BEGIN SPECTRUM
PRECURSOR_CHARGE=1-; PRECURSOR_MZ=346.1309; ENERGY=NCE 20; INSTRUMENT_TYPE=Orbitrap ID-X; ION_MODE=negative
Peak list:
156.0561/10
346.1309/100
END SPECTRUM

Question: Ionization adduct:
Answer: [M-H]-
Question: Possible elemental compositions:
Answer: C19H17N5O2 (-0.1 ppm), C19H25NOS2 (+1.2 ppm), C18H21NO6 (+3.7 ppm); 33 CHNOPSFCl formulas within 5 ppm
Question: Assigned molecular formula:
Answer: C19H17N5O2
Question: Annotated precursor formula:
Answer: C19H16N5O2-
Question: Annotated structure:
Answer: CNC(=O)c1cccc(N2CC(O)=C(c3nc4ccccc4[nH]3)C2=N)c1
